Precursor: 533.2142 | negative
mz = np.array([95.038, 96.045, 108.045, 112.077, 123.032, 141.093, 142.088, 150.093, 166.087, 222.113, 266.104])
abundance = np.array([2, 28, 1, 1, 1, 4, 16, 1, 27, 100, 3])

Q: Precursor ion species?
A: [2M-H]-
Q: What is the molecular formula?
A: C13H17NO5
Q: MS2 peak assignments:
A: 222.113 C12H16NO3-; 166.087 C9H12NO2-; 142.088 C7H12NO2-; 141.093 C8H13O2-; 96.045 C5H6NO-
Q: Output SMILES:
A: CC1(C(=O)NCc2ccc(C(=O)O)o2)CCCOC1
Q: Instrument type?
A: Bruker timsTOF Pro 2
Q: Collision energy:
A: 60 eV
Q: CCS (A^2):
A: 226.6
